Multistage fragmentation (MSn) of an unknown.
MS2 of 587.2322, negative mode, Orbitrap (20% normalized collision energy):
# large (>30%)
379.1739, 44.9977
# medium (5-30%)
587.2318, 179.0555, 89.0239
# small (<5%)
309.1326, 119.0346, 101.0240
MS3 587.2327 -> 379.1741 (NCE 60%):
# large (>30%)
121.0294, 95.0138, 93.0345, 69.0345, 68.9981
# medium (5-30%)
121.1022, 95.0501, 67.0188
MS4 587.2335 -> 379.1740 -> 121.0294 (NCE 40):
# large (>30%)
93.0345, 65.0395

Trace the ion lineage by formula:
C27H39O14- -(C7H12O7)-> C20H27O7- -(C13H22O5)-> C7H5O2-
ADDUCT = [M+HCOO]-
FORMULA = C26H38O12
CLASS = Organic oxygen compounds > Organooxygen compounds > Carbohydrates and carbohydrate conjugates
SMILES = CC=C1C(OC2OC(CO)C(O)C(O)C2O)OC=C2C(=O)OC3CC(C(C)CO)C(COC(=O)CC21)C3C
NAME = Jasminin
